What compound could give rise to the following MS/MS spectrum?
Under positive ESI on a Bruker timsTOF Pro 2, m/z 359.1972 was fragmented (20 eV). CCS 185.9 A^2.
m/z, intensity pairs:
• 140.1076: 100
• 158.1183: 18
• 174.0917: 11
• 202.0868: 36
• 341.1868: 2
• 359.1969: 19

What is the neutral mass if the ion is [M+H]+? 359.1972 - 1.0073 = 358.1899 Da.
Candidates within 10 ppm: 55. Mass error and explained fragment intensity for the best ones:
C13H26N8O2S -0.1 ppm, 79%
C11H28FN6O4P +1.6 ppm, 93%
C20H26N2O4 +1.9 ppm, 100%
C10H24F2N8O4 +3.0 ppm, 100%
C18H23FN6O -5.1 ppm, 88%
Fragment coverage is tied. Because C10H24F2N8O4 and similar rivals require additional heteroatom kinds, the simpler C20H26N2O4 is chosen (+1.9 ppm; RDBE 9).
Fragment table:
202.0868 C12H12NO2+, loss of C8H15NO2
174.0917 C11H12NO+, loss of C9H15NO3
158.1183 C8H16NO2+, loss of C12H11NO2
140.1076 C8H14NO+, loss of C12H13NO3
The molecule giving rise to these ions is O=C(O)CCC1CCCCN1C(=O)Cc1ccc(N2CCCC2=O)cc1 (C20H26N2O4).
